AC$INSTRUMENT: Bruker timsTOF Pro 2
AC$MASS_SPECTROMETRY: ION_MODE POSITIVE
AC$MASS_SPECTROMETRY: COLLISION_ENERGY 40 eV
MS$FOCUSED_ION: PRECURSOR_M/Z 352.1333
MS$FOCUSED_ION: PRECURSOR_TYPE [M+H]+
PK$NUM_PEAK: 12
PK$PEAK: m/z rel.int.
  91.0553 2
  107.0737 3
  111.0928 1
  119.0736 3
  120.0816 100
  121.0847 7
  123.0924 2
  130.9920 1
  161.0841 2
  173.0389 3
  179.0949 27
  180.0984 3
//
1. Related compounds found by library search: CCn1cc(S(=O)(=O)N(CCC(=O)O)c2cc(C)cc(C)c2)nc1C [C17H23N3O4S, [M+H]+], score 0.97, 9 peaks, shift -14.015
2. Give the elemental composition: C16H21N3O4S
3. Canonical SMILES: Cc1ccc(N(CCC(=O)O)S(=O)(=O)c2cn(C(C)C)cn2)cc1
